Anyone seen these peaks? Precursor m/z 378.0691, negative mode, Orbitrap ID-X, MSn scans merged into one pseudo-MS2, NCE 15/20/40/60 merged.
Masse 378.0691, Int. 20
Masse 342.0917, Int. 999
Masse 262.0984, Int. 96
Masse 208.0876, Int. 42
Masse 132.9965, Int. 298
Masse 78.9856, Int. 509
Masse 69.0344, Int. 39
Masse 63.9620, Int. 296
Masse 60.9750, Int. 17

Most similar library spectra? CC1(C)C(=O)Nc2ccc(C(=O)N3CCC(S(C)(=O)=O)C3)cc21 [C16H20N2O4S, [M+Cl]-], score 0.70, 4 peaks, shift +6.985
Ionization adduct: [M+Cl]-
Calculate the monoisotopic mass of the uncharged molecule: 343.0991
What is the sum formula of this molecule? C17H17N3O3S
Elemental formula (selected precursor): C17H17ClN3O3S-
Which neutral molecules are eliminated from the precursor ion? ClH (hydrogen chloride) to 342.0917
Unsaturation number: 11
Elucidated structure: CS(=O)(=O)CCC(=O)Nc1ccc(-n2cnc3ccccc32)cc1
